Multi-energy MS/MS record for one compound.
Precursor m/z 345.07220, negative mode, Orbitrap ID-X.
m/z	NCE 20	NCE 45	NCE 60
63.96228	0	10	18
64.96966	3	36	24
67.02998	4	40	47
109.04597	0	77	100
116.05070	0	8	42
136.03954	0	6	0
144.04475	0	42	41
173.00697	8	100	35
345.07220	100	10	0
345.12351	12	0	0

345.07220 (C17H14FN2O3S-) dominates at low energy and 109.04597 (C7H6F-) at high energy.
{"adduct": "[M-H]-", "fragments": "144.04475 C9H6NO-, 116.05070 C8H6N-, 109.04597 C7H6F-, 64.96966 HO2S-, 63.96228 O2S-", "formula": "C17H15FN2O3S", "smiles": "Cc1cc(F)ccc1S(=O)(=O)NCc1cccnc1-c1ccco1"}
